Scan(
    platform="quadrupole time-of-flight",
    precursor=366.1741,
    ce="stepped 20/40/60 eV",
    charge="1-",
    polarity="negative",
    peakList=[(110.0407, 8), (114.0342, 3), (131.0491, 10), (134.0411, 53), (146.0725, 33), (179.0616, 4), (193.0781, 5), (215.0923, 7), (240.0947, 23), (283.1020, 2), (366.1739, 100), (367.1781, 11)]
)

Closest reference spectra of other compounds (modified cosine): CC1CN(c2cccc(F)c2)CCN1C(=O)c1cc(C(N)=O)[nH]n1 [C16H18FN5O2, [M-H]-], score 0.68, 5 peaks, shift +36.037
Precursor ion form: [M-H]-
Possible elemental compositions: C11H25N7O7 (-0.5 ppm), C20H22FN5O (+1.5 ppm), C17H23F2N5O2 (-1.6 ppm), C13H30N5O3PS (+1.8 ppm), C9H25ClF3N9O (-2.4 ppm); 49 CHNOPSFCl formulas within 10 ppm
Molecular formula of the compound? C20H22FN5O
Which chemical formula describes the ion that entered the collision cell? C20H21FN5O-
Fragment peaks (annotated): 215.0923 C11H11N4O-, 193.0781 C10H10FN2O-, 146.0725 C8H8N3-, 134.0411 C8H5FN-, 110.0407 C6H5FN-
Connectivity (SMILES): CC1CN(c2cccc(F)c2)CCN1C(=O)c1cc(-c2ccn(C)c2)[nH]n1
